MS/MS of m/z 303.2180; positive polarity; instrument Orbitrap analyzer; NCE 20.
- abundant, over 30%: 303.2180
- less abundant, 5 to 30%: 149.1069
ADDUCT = [M+H]+
NEUTRAL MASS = 302.2107
CANDIDATE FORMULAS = C17H26N4O (+0.2 ppm), C17H34S2 (+1.8 ppm), C14H27FN4O2 (-3.6 ppm), C12H26F4N4 (+4.5 ppm), C16H30O5 (+4.6 ppm)
FORMULA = C17H26N4O
SMILES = c1nc2c(c(NC3CCN(C4CCOCC4)C3)n1)CCCC2
NAME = N-[1-(oxan-4-yl)pyrrolidin-3-yl]-5,6,7,8-tetrahydroquinazolin-4-amine
